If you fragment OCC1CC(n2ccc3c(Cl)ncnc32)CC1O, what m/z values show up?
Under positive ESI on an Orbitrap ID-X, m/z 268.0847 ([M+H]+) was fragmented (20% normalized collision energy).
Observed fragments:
BIG PEAKS: [79.0541 [C6H7+] / 154.0166 [C6H5ClN3+] / 232.0638 [C12H11ClN3+] / 250.0742 [C12H13ClN3O+] / 268.0848 [C12H15ClN3O2+]]
MID-SIZE PEAKS: [97.0647 [C6H9O+]]
